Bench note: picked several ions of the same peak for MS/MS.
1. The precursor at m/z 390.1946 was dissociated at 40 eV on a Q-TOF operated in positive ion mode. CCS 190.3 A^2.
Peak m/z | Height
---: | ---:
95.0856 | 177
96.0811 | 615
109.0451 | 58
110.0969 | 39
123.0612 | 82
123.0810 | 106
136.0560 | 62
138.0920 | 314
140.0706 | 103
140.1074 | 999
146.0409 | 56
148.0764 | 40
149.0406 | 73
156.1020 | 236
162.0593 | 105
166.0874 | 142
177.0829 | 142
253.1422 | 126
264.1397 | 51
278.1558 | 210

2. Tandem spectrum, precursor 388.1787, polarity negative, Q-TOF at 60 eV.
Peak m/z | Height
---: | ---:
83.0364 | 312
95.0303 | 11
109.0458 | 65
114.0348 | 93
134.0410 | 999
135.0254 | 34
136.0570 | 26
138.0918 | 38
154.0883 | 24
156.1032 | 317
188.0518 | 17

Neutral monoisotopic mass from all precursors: 389.1873 from 390.1946 as [M+H]+; 389.1860 from 388.1787 as [M-H]-.
Q: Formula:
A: C19H24FN5O3
Q: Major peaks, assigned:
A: from the [M-H]- precursor, 156.1032 C8H14NO2-; 138.0918 C8H12NO-; 134.0410 C8H5FN-; 109.0458 C7H6F-; 83.0364 C2H3N4-
Q: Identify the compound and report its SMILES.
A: c1(CC(C(=O)N2CCCC(CCC(=O)O)C2)n2nnnc2C)ccc(F)cc1
